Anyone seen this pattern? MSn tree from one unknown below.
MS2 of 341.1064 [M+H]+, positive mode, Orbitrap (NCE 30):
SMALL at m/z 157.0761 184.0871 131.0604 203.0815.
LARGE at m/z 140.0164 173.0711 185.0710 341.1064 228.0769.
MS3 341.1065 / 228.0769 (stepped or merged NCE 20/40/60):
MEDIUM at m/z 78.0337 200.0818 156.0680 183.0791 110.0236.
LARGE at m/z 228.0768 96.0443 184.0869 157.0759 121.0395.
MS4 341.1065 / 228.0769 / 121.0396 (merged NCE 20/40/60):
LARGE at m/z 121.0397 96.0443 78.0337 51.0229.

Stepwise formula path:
C17H17N4O2S+, minus C5H7NS gives C12H10N3O2+
{"formula": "C17H16N4O2S", "smiles": "c12ccccn1c(=O)c1c(n2)CCN(C(=O)c2sc(C)nc2C)C1"}
